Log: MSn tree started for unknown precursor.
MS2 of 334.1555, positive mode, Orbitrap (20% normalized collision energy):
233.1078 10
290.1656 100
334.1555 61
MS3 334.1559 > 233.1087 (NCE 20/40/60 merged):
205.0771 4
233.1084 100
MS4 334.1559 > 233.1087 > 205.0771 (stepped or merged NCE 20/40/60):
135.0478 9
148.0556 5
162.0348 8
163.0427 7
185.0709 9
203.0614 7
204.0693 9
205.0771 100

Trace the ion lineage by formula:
C17H21FN3O3+ -(C4H7NO2)-> C13H14FN2O+ -(C2H4)-> C11H10FN2O+
adduct	[M+H]+
formula	C17H20FN3O3
class	Quinoline carboxylic acids
smiles	CCn1cc(C(=O)O)c(=O)c2cc(F)c(N3CCN(C)CC3)cc21
name	Pefloxacin
